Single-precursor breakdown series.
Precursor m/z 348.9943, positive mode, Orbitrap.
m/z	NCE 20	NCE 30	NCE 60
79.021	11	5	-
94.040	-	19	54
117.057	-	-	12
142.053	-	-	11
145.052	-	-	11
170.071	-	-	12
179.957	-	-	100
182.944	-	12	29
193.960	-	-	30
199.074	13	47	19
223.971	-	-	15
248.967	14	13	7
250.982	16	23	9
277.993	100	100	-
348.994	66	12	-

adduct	[M+H]+
fragments	277.993 C11H9BrN3O+; 250.982 C10H8BrN2O+; 248.967 C10H6BrN2O+; 223.971 C9H7BrNO+; 199.074 C11H9N3O+; 193.960 C8H5BrN+; 170.071 C10H8N3+; 145.052 C9H7NO+
formula	C13H9BrN4O3
name	Azumolene
smiles	O=C1CN(N=Cc2ncc(-c3ccc(Br)cc3)o2)C(=O)N1
